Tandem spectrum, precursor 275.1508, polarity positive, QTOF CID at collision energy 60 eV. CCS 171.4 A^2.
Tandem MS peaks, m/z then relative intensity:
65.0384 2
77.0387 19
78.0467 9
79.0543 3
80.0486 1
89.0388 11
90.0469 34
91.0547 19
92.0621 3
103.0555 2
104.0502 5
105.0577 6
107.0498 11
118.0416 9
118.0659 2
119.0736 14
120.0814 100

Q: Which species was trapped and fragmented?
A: [M+H]+
Q: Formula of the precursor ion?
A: C14H19N4O2+
Q: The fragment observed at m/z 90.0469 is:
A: C7H6+
Q: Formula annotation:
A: C14H18N4O2
Q: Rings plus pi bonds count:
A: 8
Q: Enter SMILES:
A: CCCc1nnc(NCc2ccc(C(=O)NC)cc2)o1
